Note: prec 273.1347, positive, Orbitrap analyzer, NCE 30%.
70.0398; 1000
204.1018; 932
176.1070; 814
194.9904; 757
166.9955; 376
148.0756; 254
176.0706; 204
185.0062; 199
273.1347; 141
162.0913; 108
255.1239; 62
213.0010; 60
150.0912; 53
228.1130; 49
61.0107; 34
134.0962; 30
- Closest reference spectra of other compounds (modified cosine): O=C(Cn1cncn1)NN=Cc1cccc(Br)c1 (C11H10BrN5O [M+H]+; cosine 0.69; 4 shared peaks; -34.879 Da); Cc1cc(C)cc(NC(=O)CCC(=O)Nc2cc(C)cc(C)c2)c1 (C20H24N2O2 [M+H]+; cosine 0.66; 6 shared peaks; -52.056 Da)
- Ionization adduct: [M+H]+
- Formula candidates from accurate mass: C14H16N4O2 (+0.4 ppm), C8H22Cl2N6 (-3.2 ppm), C9H17ClN8 (+3.5 ppm); 9 CHNOPSFCl formulas within 5 ppm
- Which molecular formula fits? C14H16N4O2
- Annotate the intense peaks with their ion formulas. 255.1239 C14H15N4O+; 204.1018 C12H14NO2+; 176.1070 C11H14NO+; 176.0706 C10H10NO2+; 162.0913 C10H12NO+; 150.0912 C9H12NO+; 148.0756 C9H10NO+; 70.0398 C2H4N3+
- Neutral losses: H2O (water) to 255.1239
- Assigned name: 1-(8-hydroxy-1,2,3,4-tetrahydroquinolin-1-yl)-2-(1H-1,2,4-triazol-1-yl)propan-1-one
- Connectivity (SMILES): CC(C(=O)N1CCCc2cccc(O)c21)n1cncn1
